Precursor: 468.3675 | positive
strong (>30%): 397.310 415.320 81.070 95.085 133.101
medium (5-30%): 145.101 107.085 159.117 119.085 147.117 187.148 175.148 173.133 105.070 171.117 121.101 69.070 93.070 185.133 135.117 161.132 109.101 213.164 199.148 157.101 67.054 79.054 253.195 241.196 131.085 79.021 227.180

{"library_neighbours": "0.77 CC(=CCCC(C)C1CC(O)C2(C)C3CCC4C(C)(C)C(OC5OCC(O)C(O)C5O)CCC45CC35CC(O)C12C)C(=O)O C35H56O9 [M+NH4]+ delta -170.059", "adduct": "[M+NH4]+", "candidate_formulas": "C27H46O5 (-1.9 ppm), C23H42F4N4 (-2.0 ppm), C20H46N6O3S (-3.4 ppm), C24H47FO6 (-4.4 ppm); 17 CHNOPSFCl formulas within 5 ppm", "formula": "C27H46O5", "precursor_ion": "C27H50NO5+", "smiles": "CCC1C(O)C2C(CC(O)C3(C)C(C(C)CC(C)C(=O)O)CCC23)C2(C)CCC(O)CC12", "instrument": "Orbitrap ID-X", "collision_energy": "NCE 15/20/60 merged"}
